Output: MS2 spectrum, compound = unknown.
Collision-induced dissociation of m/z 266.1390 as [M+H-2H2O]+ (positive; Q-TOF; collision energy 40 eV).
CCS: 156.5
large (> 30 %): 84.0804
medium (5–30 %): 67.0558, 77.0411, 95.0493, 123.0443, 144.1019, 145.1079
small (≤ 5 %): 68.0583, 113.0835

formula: C15H19N5O2
rdbe: 9
smiles: CC(C(=O)N1CCN(c2ccccc2O)CC1)n1cncn1
